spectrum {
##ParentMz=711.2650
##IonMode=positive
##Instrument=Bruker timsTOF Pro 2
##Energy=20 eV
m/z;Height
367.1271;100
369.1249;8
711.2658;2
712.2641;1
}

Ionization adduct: [2M+Na]+. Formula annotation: C16H22F2N2O2S.
